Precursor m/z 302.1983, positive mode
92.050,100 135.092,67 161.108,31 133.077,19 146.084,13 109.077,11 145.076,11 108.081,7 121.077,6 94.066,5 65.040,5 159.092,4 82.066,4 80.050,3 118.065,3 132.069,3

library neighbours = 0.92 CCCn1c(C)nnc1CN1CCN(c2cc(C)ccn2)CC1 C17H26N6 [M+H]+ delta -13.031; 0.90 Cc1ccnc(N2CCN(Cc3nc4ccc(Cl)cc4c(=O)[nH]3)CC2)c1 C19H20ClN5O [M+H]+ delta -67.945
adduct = [M+H]+
formula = C16H23N5O
name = 1-(4-methylpyridin-2-yl)-4-[(5-propyl-1,2,4-oxadiazol-3-yl)methyl]piperazine
smiles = CCCc1nc(CN2CCN(c3cc(C)ccn3)CC2)no1
instrument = Bruker timsTOF Pro 2
collision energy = 60 eV
ccs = 179.2
